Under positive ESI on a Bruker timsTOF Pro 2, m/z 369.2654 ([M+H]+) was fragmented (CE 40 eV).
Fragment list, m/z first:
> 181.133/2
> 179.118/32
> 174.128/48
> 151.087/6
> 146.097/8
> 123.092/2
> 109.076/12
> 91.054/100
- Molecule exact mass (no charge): 368.2576
- Which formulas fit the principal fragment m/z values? 179.118 C10H15N2O+, 174.128 C12H16N+, 146.097 C10H12N+, 109.076 C6H9N2+, 91.054 C7H7+
- Key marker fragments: 91.054 = benzyl/tropylium
- Molecular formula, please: C22H32N4O
- Detected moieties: secondary amine, tertiary amine, benzene ring, piperidine, pyrazole
- Report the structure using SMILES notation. CCn1cc(C2OCCCC2NC2CCN(Cc3ccccc3)CC2)cn1
